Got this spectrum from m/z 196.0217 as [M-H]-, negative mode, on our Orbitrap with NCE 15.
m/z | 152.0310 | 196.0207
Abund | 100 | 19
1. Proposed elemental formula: C9H5F2NO2
2. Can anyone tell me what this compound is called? 4,5-DIFLUORO-1H-INDOLE-2-CARBOXYLIC ACID
3. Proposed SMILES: O=C(O)c1cc2c(F)c(F)ccc2[nH]1
